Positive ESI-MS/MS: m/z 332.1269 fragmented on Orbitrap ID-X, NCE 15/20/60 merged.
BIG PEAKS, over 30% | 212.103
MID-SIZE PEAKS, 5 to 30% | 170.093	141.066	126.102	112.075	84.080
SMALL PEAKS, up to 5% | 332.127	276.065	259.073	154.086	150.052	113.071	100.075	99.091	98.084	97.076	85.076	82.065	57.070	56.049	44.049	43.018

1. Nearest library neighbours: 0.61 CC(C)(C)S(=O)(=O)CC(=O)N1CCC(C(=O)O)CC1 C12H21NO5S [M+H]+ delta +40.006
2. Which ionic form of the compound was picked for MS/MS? [M+H]+
3. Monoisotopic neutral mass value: 331.1202
4. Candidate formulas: C11H23FNO7P (0.0 ppm), C15H18N5O2P (-0.6 ppm), C13H21N3O5S (-1.7 ppm), C14H22FN3OS2 (+2.4 ppm), C11H18ClF4N5 (+2.8 ppm); 30 CHNOPSFCl formulas within 5 ppm
5. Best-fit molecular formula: C13H21N3O5S
6. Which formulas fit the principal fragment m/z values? 212.103 C9H14N3O3+; 170.093 C7H12N3O2+; 126.102 C6H12N3+
7. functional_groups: amide; sulfone; piperidine
8. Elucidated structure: CC(C)(C)S(=O)(=O)CC(=O)N1CCCC(c2n[nH]c(=O)o2)C1
